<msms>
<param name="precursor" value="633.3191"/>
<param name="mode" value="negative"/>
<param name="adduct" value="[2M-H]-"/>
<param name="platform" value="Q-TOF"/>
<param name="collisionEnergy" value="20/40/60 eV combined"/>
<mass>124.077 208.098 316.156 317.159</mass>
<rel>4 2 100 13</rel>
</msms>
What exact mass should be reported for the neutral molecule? 317.1627. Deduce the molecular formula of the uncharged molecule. C18H23NO4. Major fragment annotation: 316.156 C18H22NO4-; 124.077 C7H10NO-. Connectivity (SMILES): COc1ccccc1CC(CNC(=O)C1CC=CCC1)C(=O)O.
